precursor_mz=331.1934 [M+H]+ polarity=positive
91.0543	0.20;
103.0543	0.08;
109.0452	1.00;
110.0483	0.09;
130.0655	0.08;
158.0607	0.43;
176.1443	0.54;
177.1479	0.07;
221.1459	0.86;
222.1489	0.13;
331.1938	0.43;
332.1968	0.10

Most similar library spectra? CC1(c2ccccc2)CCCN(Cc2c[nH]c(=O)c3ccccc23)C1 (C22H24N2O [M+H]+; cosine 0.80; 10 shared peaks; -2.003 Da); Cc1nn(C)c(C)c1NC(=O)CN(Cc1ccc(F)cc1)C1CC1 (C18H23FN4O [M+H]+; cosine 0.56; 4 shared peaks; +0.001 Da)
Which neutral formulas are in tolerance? C18H23FN4O (+1.6 ppm), C10H22N10O3 (-4.6 ppm), C12H25F3N4O3 (-5.3 ppm); 30 CHNOPSFCl formulas within 10 ppm
What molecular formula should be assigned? C18H23FN4O
Peak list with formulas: 221.1459 C13H18FN2+; 130.0655 C9H8N+; 109.0452 C7H6F+; 103.0543 C8H7+; 91.0543 C7H7+
Report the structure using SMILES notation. Fc1ccc(CN2CCCN(Cc3nc(C4CC4)no3)CC2)cc1
Instrument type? Bruker timsTOF Pro 2
CE: 20/40/60 eV combined
CCS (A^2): 176.3
